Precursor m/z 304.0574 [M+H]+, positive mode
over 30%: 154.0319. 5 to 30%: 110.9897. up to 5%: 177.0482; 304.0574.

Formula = C14H13N3OS2
Smiles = O=C(NCCn1ccc(-c2ccsc2)n1)c1ccsc1
Instrument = Orbitrap ID-X
Collision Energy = NCE 30
